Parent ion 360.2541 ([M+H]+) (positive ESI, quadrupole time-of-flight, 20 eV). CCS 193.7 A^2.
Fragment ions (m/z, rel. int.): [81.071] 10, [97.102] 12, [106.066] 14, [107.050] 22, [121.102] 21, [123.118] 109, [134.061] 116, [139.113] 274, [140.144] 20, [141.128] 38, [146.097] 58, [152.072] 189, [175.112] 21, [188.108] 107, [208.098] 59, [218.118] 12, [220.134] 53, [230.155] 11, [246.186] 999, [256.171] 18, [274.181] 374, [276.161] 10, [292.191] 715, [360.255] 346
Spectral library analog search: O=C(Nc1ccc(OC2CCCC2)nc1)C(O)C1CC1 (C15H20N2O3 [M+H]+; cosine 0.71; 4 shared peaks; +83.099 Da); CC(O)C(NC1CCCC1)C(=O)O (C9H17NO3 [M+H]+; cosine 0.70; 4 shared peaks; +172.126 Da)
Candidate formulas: C22H33NO3 (+2.2 ppm), C16H34N5O2P (+5.0 ppm), C17H33F4NO2 (+5.8 ppm), C15H30FN7O2 (+6.5 ppm), C18H29N7O (+9.6 ppm); 15 CHNOPSFCl formulas within 10 ppm
Formula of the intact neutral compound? C22H33NO3
Degree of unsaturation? 7
Best-matching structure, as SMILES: CC(C)(C)C1CC(NC(=O)C(OC2CCCC2)c2ccccc2)CCO1
Which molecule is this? N-(2-tert-butyloxan-4-yl)-2-(cyclopentyloxy)-2-phenylacetamide
